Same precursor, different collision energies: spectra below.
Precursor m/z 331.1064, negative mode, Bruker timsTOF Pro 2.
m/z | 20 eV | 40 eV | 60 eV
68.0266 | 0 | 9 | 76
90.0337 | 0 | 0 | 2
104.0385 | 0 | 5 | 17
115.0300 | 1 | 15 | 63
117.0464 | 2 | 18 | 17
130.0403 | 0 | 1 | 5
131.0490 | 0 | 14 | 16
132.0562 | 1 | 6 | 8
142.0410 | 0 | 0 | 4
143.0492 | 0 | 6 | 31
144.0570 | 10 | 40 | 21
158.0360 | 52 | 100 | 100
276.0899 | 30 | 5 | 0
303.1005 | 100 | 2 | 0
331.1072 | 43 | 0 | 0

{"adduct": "[M-H]-", "fragments": "144.0570 C8H6N3-; 68.0266 C2H2N3-", "formula": "C16H12N8O", "smiles": "c1ccc(-n2cnnn2)cc1NC(=O)c1ccc(-n2cncn2)cc1"}
